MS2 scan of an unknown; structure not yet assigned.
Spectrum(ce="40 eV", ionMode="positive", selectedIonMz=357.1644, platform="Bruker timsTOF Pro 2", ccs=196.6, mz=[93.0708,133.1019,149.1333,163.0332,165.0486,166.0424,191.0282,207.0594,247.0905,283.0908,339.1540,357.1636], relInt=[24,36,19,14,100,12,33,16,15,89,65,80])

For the [M+H]+ case the neutral comes to 357.1644 - 1.0073 = 356.1571 Da.
Of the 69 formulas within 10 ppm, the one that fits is C20H24N2O2S (+3.6 ppm, RDBE 10).
Proposed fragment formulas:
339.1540 C20H23N2OS+, loss of water (H2O)
283.0908 C16H15N2OS+, loss of C4H10O
247.0905 C13H15N2OS+, loss of C7H10O
207.0594 C10H11N2OS+, loss of C10H14O
191.0282 C9H7N2OS+, loss of C11H18O
165.0486 C8H9N2S+, loss of C12H16O2
149.1333 C11H17+, loss of C9H8N2O2S
133.1019 C10H13+, loss of C10H12N2O2S
93.0708 C7H9+, loss of C13H16N2O2S
For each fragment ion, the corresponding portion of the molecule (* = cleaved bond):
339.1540 *C12CC3CC(C1)CC(CC(=O)Nc1ccc4nc(C)sc4c1)(C3)C2
207.0594 *CC(=O)Nc1ccc2nc(C)sc2c1
191.0282 *C(=O)Nc1ccc2nc(C)sc2c1
165.0486 *Nc1ccc2nc(C)sc2c1
Structure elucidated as Cc1nc2ccc(NC(=O)CC34CC5CC(CC(O)(C5)C3)C4)cc2s1; its formula is C20H24N2O2S.
